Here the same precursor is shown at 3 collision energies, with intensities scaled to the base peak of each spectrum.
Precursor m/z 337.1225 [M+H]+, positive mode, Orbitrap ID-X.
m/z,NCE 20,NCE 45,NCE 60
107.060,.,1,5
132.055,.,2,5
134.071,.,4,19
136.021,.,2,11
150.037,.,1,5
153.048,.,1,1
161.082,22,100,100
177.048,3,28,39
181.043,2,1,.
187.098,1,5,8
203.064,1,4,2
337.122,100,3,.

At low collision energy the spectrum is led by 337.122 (C17H17N6S+); at high energy, 161.082 (C8H9N4+) takes over.
{"fragments": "177.048 C9H9N2S+, 161.082 C8H9N4+, 136.021 C7H6NS+", "formula": "C17H16N6S", "smiles": "c1ccc2c(N3CCN(c4nccn5nccc45)CC3)nsc2c1"}
